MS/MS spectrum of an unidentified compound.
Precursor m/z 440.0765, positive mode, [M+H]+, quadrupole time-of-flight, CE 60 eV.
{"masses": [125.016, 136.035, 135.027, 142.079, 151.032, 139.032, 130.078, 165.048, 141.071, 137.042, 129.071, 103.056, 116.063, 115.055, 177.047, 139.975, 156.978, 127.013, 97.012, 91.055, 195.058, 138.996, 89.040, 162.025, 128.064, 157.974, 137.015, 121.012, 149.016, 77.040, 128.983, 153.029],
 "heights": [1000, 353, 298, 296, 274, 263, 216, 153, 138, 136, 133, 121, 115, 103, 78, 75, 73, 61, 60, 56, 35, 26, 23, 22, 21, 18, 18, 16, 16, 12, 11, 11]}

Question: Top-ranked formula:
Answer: C20H22ClNO4S2
Question: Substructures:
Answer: amide, benzene ring, thiophene, aryl chloride
Question: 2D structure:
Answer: CC1CC(NC(=O)C2(c3ccccc3Cl)CCOCC2)c2ccsc2S1(=O)=O
